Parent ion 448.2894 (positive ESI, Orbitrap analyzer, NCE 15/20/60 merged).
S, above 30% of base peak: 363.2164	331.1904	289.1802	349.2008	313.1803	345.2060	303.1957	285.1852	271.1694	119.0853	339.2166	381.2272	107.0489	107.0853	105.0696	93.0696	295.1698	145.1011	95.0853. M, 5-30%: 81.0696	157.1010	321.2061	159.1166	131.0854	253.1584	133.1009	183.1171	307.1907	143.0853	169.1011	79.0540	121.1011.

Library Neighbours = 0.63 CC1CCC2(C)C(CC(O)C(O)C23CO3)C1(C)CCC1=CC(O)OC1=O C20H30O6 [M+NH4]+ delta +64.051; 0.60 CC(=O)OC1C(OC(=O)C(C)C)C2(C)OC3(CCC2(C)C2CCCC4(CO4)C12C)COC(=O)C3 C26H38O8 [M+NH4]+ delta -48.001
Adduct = [M+NH4]+
Candidate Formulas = C16H39N4O7P (-0.1 ppm), C20H40F2O5S (-2.0 ppm), C22H38O8 (-2.5 ppm), C13H32F2N10O4 (-4.7 ppm); 36 CHNOPSFCl formulas within 5 ppm
Formula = C22H38O8
Smiles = COC1OC(OC)C(O)(CCC2(C)C(C)CCC3(C)C2CC(O)C(O)C32CO2)C1O
